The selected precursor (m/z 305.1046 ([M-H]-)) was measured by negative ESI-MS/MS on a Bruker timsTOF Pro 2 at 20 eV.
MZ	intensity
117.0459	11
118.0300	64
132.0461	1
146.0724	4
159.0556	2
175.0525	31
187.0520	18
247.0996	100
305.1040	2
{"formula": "C17H14N4O2", "fragments": "187.0520 C10H7N2O2-; 175.0525 C9H7N2O2-; 146.0724 C8H8N3-; 118.0300 C7H4NO-; 117.0459 C7H5N2-", "smiles": "N#Cc1ccc(OCC(=O)NCc2nc3ccccc3[nH]2)cc1"}
